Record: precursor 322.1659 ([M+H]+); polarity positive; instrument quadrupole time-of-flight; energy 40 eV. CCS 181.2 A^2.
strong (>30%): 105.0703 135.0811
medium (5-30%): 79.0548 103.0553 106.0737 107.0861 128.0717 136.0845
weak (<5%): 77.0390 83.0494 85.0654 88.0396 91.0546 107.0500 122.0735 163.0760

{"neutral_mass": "321.1576", "fragments": "135.0811 C9H11O+, 128.0717 C6H10NO2+, 107.0861 C8H11+, 105.0703 C8H9+, 79.0548 C6H7+", "diagnostic_ions": "77.0390 = phenyl", "formula": "C17H23NO5", "smiles": "Cc1ccc(OCC(=O)N(CC(=O)O)C2CCOCC2)c(C)c1"}
